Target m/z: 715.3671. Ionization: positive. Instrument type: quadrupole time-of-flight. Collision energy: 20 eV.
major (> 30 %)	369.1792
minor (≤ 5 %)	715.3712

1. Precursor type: [2M+Na]+
2. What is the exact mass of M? 346.1893
3. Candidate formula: C19H26N2O4
